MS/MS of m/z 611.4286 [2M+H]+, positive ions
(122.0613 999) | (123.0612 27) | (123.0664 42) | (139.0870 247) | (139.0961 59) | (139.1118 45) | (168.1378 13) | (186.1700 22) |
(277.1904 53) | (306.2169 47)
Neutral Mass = 305.2103
Formula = C17H27N3O2
Fragments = 277.1904 C16H25N2O2+, 139.0870 C7H11N2O+, 122.0613 C7H8NO+
Rdbe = 6
Smiles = Cc1c[nH]c(=O)c(CNC(=O)C(CN)C2CCCCCC2)c1
Name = 3-amino-2-cycloheptyl-N-[(5-methyl-2-oxo-1,2-dihydropyridin-3-yl)methyl]propanamide
Instrument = Bruker timsTOF Pro 2
Collision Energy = 60 eV
Ccs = 260.0
